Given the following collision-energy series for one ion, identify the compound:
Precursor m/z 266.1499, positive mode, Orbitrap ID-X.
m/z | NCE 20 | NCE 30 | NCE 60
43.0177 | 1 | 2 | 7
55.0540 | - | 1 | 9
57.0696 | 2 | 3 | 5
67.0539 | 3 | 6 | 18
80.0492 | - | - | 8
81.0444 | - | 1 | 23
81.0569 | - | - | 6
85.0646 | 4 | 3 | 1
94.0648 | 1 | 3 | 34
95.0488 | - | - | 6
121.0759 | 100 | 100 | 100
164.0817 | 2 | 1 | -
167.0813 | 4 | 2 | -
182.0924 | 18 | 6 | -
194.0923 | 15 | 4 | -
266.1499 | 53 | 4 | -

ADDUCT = [M+H]+
FRAGMENTS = 194.0923 C9H12N3O2+, 182.0924 C8H12N3O2+, 121.0759 C7H9N2+, 94.0648 C6H8N+, 81.0444 C4H5N2+, 67.0539 C5H7+
FORMULA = C13H19N3O3
SMILES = O=C(NOC1CCOCC1)C1CCCc2ccnn21
